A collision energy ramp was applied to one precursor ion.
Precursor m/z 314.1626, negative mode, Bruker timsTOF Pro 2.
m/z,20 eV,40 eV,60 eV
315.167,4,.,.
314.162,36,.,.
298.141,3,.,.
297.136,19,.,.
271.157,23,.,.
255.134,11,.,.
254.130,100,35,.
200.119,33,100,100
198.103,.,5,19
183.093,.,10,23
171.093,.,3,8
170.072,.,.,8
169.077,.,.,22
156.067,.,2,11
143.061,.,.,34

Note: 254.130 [C15H16N3O-] is the top peak at low CE, replaced by 200.119 [C12H14N3-] once the energy is high.
{"adduct": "[M-H]-", "fragments": "297.136 C16H17N4O2-; 271.157 C15H19N4O-; 254.130 C15H16N3O-; 200.119 C12H14N3-; 198.103 C12H12N3-; 183.093 C12H11N2-; 169.077 C11H9N2-; 156.067 C10H8N2-", "formula": "C16H21N5O2", "smiles": "NC(=O)NCCC(=O)N1CCC(c2nc3ccccc3[nH]2)CC1"}
